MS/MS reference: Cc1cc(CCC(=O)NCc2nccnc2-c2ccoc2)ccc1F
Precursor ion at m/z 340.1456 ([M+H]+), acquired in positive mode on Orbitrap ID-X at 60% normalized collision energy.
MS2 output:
104.0492 (81)
115.0540 (31)
117.0697 (45)
123.0602 (521)
131.0602 (901)
137.0759 (179)
157.0396 (31)
159.0552 (1000)
